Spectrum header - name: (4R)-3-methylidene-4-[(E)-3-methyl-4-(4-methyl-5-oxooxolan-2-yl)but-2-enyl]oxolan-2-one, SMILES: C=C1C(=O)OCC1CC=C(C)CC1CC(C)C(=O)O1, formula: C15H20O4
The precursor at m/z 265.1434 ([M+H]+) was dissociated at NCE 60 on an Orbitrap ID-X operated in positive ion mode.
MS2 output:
```
79.054 42
91.054 88
93.070 55
105.070 100
117.070 39
119.085 46
131.085 36
145.101 27
```
